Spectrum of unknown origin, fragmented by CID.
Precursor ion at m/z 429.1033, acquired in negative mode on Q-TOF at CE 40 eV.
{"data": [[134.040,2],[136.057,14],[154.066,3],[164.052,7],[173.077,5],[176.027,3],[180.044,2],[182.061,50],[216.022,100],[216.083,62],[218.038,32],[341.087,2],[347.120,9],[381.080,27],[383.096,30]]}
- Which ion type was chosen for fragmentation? [M+HCOO]-
- What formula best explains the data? C21H18ClFN2O2
- Suggested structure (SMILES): Cc1cc(CNC(=O)c2ccc(=O)n(Cc3ccccc3Cl)c2)ccc1F
